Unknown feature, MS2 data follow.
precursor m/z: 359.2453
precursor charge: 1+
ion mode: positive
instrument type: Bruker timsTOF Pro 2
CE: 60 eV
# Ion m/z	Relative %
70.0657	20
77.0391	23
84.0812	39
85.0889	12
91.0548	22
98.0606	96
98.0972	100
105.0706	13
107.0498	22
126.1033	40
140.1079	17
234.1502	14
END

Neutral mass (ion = [M+H]+): 359.2453 - 1.0073 = 358.2380 Da.
Mass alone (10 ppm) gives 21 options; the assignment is C20H30N4O2, error +3.2 ppm, RDBE 8.
Main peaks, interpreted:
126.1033 C6H12N3+, loss of C14H19NO2
107.0498 C7H7O+, loss of C13H24N4O
98.0972 C6H12N+, loss of C14H19N3O2
98.0606 C5H8NO+, loss of C15H23N3O
91.0548 C7H7+, loss of C13H24N4O2
84.0812 C5H10N+, loss of C15H21N3O2
77.0391 C6H5+, loss of C14H26N4O2; phenyl
This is 2,2-dimethyl-4-{[4-methyl-5-(propan-2-yl)-4H-1,2,4-triazol-3-yl]methyl}-6-(phenoxymethyl)morpholine (C20H30N4O2): CC(C)c1nnc(CN2CC(COc3ccccc3)OC(C)(C)C2)n1C
